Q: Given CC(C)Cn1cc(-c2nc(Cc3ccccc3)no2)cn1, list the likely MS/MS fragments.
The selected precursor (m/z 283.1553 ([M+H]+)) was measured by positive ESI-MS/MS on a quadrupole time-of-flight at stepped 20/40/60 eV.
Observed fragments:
strong (>30%): 95.0242 151.0870 91.0544 [C7H7+]
medium (5-30%): 283.1558 [C16H19N4O+]
weak (<5%): 227.0928 [C12H11N4O+] 65.0387
CCS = 171.2
